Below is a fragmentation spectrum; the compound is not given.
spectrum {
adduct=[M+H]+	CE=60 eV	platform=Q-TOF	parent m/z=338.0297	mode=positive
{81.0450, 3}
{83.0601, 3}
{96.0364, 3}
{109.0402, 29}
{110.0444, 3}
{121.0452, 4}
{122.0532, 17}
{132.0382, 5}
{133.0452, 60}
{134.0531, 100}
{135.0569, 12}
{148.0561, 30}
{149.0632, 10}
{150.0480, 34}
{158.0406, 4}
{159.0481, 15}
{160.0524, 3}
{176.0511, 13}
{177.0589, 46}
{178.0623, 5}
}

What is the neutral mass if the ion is [M+H]+? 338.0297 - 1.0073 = 337.0224 Da.
The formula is C14H13BrFN3O (-0.5 ppm, RDBE 9).
Major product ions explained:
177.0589 C10H8FNO+, loss of C4H6BrN2
148.0561 C9H7FN+, loss of C5H7BrN2O
134.0531 C9H7F+, loss of C5H7BrN3O
133.0452 C9H6F+, loss of C5H8BrN3O
109.0402 C5H5N2O+, loss of C9H9BrFN
Thus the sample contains 5-bromo-8-fluoro-2-(1-methyl-1H-pyrazole-5-carbonyl)-1,2,3,4-tetrahydroisoquinoline (C14H13BrFN3O), drawn as Cn1nccc1C(=O)N1CCc2c(Br)ccc(F)c2C1.
